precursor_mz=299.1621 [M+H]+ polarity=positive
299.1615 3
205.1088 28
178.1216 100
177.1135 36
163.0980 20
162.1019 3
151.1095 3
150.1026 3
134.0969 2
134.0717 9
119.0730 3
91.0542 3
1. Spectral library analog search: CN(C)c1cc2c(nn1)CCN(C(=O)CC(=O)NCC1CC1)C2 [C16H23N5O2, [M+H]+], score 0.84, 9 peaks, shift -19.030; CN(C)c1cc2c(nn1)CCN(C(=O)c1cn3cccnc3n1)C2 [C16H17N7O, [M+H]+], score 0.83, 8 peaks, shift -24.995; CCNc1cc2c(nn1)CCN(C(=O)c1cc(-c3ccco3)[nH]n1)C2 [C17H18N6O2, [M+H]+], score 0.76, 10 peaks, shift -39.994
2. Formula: C15H18N6O
3. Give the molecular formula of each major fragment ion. 205.1088 C10H13N4O+; 177.1135 C9H13N4+; 163.0980 C8H11N4+; 150.1026 C8H12N3+; 134.0717 C7H8N3+
4. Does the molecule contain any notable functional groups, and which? amide; pyrimidine
5. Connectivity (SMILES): c1(C(=O)N2CCc3nnc(N(C)C)cc3C2)ccnc(C)n1
6. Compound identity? N,N-dimethyl-6-(2-methylpyrimidine-4-carbonyl)-5H,6H,7H,8H-pyrido[4,3-c]pyridazin-3-amine
7. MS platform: Bruker timsTOF Pro 2
8. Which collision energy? 40 eV
9. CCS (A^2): 174.5
